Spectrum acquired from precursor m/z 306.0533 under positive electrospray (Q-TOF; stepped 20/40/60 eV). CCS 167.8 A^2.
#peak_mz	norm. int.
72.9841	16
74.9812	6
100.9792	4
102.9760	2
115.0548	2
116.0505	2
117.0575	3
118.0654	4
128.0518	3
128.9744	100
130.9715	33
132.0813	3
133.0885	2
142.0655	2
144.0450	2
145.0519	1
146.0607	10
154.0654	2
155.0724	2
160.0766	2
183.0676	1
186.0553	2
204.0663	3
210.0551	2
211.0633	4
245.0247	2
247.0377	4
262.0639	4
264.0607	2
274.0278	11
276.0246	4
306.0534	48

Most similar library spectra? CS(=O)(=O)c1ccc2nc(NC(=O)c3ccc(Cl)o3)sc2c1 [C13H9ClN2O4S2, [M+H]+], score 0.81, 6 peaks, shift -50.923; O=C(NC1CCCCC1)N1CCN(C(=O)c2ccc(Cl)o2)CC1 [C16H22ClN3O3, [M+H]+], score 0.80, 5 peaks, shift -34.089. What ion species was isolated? [M+H]+. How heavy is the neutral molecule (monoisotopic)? 305.0455. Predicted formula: C15H12ClNO4. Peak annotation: 274.0278 C14H9ClNO3+, 128.9744 C5H2ClO2+, 72.9841 C3H2Cl+. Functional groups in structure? ester; amide; methoxy; benzene ring; furan; aryl chloride. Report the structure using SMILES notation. COC(=O)c1ccc2c(c1)CCN2C(=O)c1ccc(Cl)o1.
